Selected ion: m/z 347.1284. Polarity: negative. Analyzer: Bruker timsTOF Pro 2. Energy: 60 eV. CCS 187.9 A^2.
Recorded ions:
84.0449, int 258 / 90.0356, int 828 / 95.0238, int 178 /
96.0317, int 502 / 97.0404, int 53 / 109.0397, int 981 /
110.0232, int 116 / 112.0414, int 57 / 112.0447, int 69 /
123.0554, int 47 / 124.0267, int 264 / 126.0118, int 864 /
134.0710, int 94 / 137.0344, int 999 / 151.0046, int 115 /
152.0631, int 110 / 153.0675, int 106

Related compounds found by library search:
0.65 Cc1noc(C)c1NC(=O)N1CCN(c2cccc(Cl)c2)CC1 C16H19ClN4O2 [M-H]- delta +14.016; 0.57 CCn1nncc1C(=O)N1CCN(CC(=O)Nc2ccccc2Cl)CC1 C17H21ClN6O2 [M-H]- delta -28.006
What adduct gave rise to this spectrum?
[M-H]-
Write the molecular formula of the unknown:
C17H21ClN4O2
What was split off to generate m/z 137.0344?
C11H15ClN2
Structural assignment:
CCc1onc(C)c1NC(=O)N1CCN(c2ccccc2Cl)CC1
Structure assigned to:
4-(2-chlorophenyl)-N-(5-ethyl-3-methyl-1,2-oxazol-4-yl)piperazine-1-carboxamide
